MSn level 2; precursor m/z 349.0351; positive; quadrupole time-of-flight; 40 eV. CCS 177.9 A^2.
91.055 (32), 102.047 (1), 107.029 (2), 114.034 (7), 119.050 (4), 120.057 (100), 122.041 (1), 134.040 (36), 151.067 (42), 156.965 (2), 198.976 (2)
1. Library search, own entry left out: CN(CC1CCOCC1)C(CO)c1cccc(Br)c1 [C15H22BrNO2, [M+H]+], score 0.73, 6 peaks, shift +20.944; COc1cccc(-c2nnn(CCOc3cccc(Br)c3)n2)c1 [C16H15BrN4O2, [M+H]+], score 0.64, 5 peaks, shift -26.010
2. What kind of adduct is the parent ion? [M+H]+
3. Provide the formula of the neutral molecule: C16H14BrFN2O
4. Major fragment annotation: 151.067 C8H8FN2+; 134.040 C8H5FN+; 120.057 C8H8O+; 119.050 C8H7O+; 114.034 C8H4N+; 91.055 C7H7+
5. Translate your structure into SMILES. C(NC(CO)c1cccc(Br)c1)c1ccc(F)c(C#N)c1
6. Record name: 5-({[1-(3-bromophenyl)-2-hydroxyethyl]amino}methyl)-2-fluorobenzonitrile
